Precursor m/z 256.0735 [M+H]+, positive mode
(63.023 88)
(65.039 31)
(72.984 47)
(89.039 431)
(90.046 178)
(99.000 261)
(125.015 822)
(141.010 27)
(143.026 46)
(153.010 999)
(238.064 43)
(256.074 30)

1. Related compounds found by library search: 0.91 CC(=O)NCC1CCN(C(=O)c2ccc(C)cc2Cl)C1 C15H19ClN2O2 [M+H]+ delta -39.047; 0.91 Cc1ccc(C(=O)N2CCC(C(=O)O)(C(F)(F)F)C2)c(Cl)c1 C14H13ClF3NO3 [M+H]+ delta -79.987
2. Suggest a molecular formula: C12H14ClNO3
3. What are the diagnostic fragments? 125.015 = chlorobenzyl
4. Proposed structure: Cc1cc(Cl)ccc1C(=O)NC(C)CC(=O)O
5. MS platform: Orbitrap ID-X, MSn scans merged into one pseudo-MS2
6. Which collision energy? NCE 15/20/40/60 merged
